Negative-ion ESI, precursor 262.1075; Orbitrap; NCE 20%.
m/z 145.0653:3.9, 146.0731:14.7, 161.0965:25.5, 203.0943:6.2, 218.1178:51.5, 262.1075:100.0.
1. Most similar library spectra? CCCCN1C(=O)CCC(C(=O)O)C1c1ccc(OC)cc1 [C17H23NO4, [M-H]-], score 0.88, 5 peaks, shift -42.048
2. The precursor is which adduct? [M-H]-
3. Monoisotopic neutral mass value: 263.1158
4. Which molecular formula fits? C14H17NO4
5. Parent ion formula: C14H16NO4-
6. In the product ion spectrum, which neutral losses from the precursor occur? CO2 (carbon dioxide) to 218.1178
7. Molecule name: 2-(4-methoxyphenyl)-1-methyl-6-oxopiperidine-3-carboxylic acid
8. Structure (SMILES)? COc1ccc(C2C(C(=O)O)CCC(=O)N2C)cc1
